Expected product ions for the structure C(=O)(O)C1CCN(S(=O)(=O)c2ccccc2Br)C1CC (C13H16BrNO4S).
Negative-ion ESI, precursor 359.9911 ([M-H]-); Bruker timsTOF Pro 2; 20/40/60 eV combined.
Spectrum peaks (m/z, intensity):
HIGH: 78.918 [Br-]	316.001 [C12H15BrNO2S-]
MID: 89.026	359.992 [C13H15BrNO4S-]
LOW: 120.999 [C6H3NS-]
Ion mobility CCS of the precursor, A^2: 186.1
